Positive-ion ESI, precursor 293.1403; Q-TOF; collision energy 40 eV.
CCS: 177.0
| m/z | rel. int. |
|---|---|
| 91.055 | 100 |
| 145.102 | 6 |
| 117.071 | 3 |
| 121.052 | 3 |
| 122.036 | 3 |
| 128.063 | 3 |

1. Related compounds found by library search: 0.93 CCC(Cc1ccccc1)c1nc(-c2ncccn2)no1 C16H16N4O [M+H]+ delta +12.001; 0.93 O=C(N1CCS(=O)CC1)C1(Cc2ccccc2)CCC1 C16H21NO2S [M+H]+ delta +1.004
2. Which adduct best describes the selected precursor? [M+H]+
3. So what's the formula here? C17H16N4O
4. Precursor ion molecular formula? C17H17N4O+
5. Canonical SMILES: c1(C2CCC(c3nc(-c4ncccn4)no3)C2)ccccc1
